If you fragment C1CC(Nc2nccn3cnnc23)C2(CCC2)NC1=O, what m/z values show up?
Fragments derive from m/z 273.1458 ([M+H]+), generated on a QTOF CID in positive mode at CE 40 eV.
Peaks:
>30% at m/z 82.067 [C5H8N+], 93.069 [C7H9+], 119.060 [C7H7N2+], 136.065 [C7H8N2O+].
5-30% at m/z 109.052.
CCS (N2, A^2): 181.5
